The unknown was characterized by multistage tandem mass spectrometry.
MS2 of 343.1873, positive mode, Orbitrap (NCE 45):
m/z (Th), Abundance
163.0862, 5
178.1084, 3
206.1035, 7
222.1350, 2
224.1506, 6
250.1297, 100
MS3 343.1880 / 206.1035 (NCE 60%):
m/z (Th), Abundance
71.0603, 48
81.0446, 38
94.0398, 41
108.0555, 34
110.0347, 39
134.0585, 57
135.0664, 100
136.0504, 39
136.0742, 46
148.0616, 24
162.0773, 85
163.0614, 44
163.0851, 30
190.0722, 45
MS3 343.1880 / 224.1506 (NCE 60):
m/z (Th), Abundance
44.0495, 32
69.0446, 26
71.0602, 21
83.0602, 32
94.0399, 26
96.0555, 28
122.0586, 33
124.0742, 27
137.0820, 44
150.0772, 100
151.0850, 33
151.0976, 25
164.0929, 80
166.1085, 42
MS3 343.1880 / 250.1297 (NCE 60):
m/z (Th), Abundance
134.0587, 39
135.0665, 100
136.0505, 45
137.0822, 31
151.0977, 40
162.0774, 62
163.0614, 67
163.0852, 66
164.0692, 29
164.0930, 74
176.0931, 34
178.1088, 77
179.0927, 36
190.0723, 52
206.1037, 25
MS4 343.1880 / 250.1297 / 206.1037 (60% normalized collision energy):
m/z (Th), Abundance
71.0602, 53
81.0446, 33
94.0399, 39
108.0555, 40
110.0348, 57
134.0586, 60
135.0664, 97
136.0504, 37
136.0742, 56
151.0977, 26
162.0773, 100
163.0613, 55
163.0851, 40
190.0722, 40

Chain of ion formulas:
C17H23N6O2+, minus C8H11NO gives C9H12N5O+
C17H23N6O2+, minus C7H5NO gives C10H18N5O+
C17H23N6O2+, minus C6H7N gives C11H16N5O2+, minus C2H4O gives C9H12N5O+
adduct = [M+H]+
formula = C17H22N6O2
smiles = CN(C)c1nc(N2CCOCC2)ncc1NC(=O)Nc1ccccc1
